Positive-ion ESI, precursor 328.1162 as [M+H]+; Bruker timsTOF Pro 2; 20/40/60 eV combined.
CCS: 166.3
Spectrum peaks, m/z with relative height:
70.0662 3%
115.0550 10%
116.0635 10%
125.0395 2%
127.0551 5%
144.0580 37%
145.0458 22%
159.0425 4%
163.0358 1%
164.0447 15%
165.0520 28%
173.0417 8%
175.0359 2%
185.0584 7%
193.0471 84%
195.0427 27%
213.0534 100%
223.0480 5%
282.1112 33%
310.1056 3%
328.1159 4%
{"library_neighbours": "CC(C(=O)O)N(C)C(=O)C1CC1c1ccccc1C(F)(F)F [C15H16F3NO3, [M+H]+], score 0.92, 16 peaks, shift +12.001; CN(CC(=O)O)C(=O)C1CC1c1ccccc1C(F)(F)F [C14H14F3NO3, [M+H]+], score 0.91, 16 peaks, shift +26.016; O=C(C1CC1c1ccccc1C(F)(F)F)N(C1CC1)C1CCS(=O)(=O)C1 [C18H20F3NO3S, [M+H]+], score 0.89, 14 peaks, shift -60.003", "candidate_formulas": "C8H19Cl2N9O (-0.1 ppm), C16H16F3NO3 (+2.1 ppm), C16H19F2NO2S (-4.7 ppm); 54 CHNOPSFCl formulas within 10 ppm", "formula": "C16H16F3NO3", "smiles": "O=C(NC1(C(=O)O)CCC1)C1CC1c1ccccc1C(F)(F)F"}
